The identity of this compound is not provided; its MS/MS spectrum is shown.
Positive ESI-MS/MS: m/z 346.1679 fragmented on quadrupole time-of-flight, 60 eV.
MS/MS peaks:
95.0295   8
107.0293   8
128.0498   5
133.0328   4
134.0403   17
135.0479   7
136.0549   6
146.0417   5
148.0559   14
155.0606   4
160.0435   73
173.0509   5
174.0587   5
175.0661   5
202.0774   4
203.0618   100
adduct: [M+H]+
neutral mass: 345.1601
formula: C17H20FN5O2
rdbe: 10
groups: amide, urea, benzene ring, pyrazole, aryl fluoride
smiles: Cc1cc(C(=O)N2CCCN(C(N)=O)CC2)nn1-c1cccc(F)c1
